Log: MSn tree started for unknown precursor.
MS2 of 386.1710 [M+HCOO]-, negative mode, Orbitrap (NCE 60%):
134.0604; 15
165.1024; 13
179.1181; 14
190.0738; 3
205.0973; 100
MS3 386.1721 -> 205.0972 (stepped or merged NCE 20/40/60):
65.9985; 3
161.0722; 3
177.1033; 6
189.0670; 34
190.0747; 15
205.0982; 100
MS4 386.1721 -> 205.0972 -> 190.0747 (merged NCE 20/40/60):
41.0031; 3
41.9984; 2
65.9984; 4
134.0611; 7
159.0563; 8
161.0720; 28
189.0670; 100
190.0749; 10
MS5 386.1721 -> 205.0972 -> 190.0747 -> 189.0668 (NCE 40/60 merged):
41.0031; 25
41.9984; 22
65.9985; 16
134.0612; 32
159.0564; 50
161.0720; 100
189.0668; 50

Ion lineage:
C20H24N3O5- -(C9H11NO3)-> C11H13N2O2- -(CH3)-> C10H10N2O2- -(H)-> C10H9N2O2-
Assigned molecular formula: C19H23N3O3. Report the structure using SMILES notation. CC(=O)c1cccc(NC(=O)Cn2c(C)nc(C(C)(C)C)cc2=O)c1.
